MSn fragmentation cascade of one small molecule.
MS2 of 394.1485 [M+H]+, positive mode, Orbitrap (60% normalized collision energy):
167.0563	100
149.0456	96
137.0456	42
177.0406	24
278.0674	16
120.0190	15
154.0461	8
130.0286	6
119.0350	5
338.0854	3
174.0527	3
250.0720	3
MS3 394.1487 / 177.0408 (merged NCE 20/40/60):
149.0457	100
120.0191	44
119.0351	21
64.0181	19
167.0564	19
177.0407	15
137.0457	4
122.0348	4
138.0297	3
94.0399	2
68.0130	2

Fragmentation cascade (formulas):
C18H19F3N5O2+, minus C11H14F3N gives C7H5N4O2+
Q: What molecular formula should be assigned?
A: C18H18F3N5O2
Q: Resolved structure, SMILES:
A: FC(F)(F)c1ccccc1NC(=O)Cn1cnc2c(cnn2C(C)(C)C)c1=O
